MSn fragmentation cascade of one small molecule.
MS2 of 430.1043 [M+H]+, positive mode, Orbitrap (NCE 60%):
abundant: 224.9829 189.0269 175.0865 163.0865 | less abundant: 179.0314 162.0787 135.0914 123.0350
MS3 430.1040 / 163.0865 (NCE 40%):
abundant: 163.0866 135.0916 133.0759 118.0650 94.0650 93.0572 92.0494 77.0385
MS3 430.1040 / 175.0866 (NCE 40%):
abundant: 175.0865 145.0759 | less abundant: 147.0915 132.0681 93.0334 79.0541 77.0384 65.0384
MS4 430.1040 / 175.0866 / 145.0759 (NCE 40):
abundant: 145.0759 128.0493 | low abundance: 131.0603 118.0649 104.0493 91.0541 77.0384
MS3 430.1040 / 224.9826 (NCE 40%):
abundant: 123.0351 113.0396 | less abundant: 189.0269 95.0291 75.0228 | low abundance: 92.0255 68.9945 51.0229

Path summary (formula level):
C18H19F3N3O4S+, minus C9H8F3NO3S gives C9H11N2O+
C18H19F3N3O4S+, minus C8H8F3NO3S gives C10H11N2O+, minus CH2O gives C9H9N2+
C18H19F3N3O4S+, minus C11H15N3O gives C7H4F3O3S+
FORMULA: C18H18F3N3O4S
SMILES: c1cc(OC(F)(F)F)ccc1S(=O)(=O)NCCn1nc(C)c(-c2ccco2)c1C
